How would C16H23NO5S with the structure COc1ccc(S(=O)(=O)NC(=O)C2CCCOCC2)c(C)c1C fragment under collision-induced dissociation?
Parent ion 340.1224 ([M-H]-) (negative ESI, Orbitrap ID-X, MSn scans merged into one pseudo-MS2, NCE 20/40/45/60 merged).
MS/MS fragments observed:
peak	m/z (Th)	relative abundance	Ion
1	41.9983	18	CNO-
2	107.0503	6	C7H7O-
3	134.0611	13
4	135.0452	18
5	136.0528	100
6	162.0559	25
7	340.1224	20	C16H22NO5S-
